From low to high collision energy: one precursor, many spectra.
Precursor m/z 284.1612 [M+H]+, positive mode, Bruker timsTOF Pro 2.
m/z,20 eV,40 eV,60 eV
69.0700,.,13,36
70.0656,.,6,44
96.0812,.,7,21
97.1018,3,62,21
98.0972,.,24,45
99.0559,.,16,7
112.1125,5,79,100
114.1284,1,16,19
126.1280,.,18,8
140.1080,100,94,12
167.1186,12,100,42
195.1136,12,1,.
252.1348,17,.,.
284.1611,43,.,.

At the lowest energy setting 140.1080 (C8H14NO+) is the base peak; at the highest, 112.1125 (C7H14N+) is.
Question: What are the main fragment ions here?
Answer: 252.1348 C12H18N3O3+; 140.1080 C8H14NO+; 126.1280 C8H16N+; 114.1284 C7H16N+; 112.1125 C7H14N+; 99.0559 C4H7N2O+; 98.0972 C6H12N+; 97.1018 C7H13+
Question: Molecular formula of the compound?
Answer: C13H21N3O4
Question: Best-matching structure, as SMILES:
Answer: COCc1nn(CC(=O)N2CC(C)CC(C)C2)c(=O)o1
Question: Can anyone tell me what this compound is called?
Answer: 3-[2-(3,5-dimethylpiperidin-1-yl)-2-oxoethyl]-5-(methoxymethyl)-2,3-dihydro-1,3,4-oxadiazol-2-one
